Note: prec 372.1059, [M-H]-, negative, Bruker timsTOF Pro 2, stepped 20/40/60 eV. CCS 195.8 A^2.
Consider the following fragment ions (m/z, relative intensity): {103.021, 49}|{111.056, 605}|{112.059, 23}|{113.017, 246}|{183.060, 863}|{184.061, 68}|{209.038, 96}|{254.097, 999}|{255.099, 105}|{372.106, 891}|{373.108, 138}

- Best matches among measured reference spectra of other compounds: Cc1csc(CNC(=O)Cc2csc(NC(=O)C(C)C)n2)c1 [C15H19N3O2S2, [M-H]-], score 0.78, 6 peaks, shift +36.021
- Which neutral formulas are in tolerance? C15H23N3O4S2 (+0.5 ppm), C17H24ClNO4S (+4.6 ppm), C11H19N9O2S2 (+7.7 ppm); 106 CHNOPSFCl formulas within 10 ppm
- Composition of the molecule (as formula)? C15H23N3O4S2
- Assign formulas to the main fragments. 254.097 C11H16N3O2S-; 209.038 C9H9N2O2S-; 183.060 C8H11N2OS-; 113.017 C4H5N2S-; 103.021 C4H7OS-
- The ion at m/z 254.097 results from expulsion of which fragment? C4H6O2S
- SMILES: C(C(=O)N(CC)C1CCS(=O)(=O)C1)c1csc(NC(=O)C(C)C)n1
